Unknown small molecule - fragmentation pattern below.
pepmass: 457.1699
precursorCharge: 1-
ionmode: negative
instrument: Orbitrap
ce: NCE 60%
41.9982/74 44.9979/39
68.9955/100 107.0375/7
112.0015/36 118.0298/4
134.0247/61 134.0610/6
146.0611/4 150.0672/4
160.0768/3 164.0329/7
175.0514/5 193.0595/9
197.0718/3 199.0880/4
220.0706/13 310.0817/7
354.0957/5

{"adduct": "[M+HCOO]-", "formula": "C19H23F3N4O3", "smiles": "c1(C(F)(F)F)nnc(C2CCN(C(=O)Nc3ccc(OCCCC)cc3)CC2)o1"}
